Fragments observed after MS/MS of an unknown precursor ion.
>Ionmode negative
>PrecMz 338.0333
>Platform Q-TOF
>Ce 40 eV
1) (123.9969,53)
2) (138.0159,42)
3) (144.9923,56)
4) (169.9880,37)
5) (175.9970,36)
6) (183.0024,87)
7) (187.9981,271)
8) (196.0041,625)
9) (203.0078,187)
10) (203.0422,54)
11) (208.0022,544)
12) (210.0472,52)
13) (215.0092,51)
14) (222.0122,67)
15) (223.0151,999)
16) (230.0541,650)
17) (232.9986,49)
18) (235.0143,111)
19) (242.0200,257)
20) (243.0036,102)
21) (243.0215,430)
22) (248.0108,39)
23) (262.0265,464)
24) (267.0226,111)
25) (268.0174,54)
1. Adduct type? [M-H]-
2. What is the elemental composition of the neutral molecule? C13H8F3N5OS
3. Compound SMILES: c1(C(=O)Nc2nc(-c3c(F)cc(F)cc3F)c(C)s2)c[nH]nn1
